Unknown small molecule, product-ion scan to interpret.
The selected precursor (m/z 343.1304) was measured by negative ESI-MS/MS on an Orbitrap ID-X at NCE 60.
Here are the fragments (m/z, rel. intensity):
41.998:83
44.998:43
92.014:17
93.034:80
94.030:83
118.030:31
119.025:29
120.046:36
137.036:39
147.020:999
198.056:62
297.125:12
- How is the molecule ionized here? [M+HCOO]-
- What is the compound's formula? C17H18N2O3
- Resolved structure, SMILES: c1ccc2c(c1)OC(C)(C)CC2NC(=O)c1cc[nH]c(=O)c1
